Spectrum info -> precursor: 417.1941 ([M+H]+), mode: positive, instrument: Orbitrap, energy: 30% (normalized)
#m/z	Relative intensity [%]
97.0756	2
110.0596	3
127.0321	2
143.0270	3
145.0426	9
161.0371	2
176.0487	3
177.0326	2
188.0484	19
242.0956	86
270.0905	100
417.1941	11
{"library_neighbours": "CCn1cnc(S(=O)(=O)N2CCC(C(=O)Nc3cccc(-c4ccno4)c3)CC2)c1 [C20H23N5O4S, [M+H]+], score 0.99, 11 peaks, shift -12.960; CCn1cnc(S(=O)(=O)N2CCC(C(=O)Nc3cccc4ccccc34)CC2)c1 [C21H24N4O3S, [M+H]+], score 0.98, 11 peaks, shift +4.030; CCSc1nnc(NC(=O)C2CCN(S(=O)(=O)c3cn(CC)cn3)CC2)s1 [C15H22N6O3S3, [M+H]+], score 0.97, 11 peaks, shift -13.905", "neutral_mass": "416.1882", "formula": "C21H28N4O3S", "smiles": "CCn1cnc(S(=O)(=O)N2CCC(C(=O)Nc3cccc4c3CCCC4)CC2)c1"}
